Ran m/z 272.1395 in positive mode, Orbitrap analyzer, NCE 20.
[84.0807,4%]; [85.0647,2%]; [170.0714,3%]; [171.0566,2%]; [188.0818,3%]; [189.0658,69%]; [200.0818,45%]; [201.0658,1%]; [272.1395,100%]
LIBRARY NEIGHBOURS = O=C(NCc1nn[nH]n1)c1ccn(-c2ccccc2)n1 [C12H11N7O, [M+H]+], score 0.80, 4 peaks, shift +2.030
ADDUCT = [M+H]+
CANDIDATE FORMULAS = C15H17N3O2 (+0.5 ppm), C12H18FN3O3 (-3.7 ppm), C10H18ClN7 (+3.7 ppm); 9 CHNOPSFCl formulas within 5 ppm
FORMULA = C15H17N3O2
PRECURSOR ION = C15H18N3O2+
FRAGMENTS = 200.0818 C11H10N3O+; 84.0807 C5H10N+
SMILES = CC1(CNC(=O)c2cnc(-c3ccccc3)[nH]2)COC1
NAME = N-[(3-methyloxetan-3-yl)methyl]-2-phenyl-1H-imidazole-4-carboxamide
